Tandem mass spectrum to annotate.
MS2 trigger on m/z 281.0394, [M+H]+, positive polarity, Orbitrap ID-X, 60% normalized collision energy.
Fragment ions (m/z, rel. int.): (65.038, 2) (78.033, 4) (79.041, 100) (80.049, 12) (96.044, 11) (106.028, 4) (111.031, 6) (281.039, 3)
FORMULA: C12H9FN2O3S
SMILES: O=C(Nc1ccc(S(=O)(=O)F)cc1)c1ccncc1
